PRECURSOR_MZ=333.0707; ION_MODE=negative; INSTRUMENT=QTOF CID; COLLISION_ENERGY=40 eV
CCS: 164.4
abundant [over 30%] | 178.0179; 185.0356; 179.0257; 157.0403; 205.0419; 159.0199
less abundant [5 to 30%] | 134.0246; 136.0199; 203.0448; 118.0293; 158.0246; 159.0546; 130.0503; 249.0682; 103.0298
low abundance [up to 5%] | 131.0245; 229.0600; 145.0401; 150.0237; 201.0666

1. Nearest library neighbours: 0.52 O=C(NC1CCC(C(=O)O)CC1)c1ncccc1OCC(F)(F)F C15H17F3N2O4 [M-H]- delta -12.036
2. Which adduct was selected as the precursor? [M-H]-
3. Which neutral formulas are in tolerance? C13H13F3N2O5 (+1.0 ppm), C11H15F5N2O2S (+1.6 ppm), C9H9F3N8O3 (+9.0 ppm); 100 CHNOPSFCl formulas within 10 ppm
4. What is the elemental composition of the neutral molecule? C13H13F3N2O5
5. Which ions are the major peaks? 205.0419 C10H6FN2O2-, 185.0356 C10H5N2O2-, 179.0257 C8H4FN2O2-, 159.0199 C8H3N2O2-, 157.0403 C9H5N2O-
6. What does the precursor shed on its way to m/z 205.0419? C3H6F2O3
7. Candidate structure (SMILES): O=C(O)C1CN(C(=O)c2ncccc2OCC(F)(F)F)CCO1
